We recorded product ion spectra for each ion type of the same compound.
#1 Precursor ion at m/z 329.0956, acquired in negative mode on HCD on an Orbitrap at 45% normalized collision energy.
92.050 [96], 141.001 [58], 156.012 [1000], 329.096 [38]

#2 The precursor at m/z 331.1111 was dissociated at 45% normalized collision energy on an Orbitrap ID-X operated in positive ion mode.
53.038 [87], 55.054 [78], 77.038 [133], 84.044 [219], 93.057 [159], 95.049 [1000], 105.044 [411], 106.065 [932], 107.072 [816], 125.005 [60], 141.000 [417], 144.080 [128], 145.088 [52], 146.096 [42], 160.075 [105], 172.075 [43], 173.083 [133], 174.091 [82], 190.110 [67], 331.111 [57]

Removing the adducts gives 330.1029 from 329.0956 as [M-H]-, 330.1038 from 331.1111 as [M+H]+.
{"formula": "C17H18N2O3S", "fragments": "from the [M+H]+ precursor, 141.000 C6H5O2S+, 107.072 C7H9N+, 106.065 C7H8N+, 93.057 C6H7N+, 84.044 C4H6NO+", "smiles": "C1(=O)CC(CNS(=O)(=O)c2ccccc2)CN1c1ccccc1"}
